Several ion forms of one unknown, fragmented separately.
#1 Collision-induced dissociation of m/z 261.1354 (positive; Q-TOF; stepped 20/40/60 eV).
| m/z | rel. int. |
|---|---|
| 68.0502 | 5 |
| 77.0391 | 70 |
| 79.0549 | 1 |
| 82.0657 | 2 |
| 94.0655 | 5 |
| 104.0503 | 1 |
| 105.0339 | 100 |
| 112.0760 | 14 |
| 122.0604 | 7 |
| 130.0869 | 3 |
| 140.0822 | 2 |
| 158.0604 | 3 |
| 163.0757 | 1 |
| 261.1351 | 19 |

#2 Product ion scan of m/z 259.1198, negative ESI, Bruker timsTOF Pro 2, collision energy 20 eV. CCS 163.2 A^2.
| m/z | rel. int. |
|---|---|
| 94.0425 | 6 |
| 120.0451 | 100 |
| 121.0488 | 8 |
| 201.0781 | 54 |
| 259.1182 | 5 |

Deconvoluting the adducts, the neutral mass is 260.1281 from 261.1354 as [M+H]+; 260.1271 from 259.1198 as [M-H]-.
formula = C13H16N4O2
fragments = from the [M-H]- precursor, 201.0781 C10H9N4O-, 120.0451 C7H6NO-, 94.0425 C4H4N3-
name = N-{[1-(2-hydroxypropyl)-1H-1,2,3-triazol-4-yl]methyl}benzamide
smiles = CC(O)Cn1cc(CNC(=O)c2ccccc2)nn1
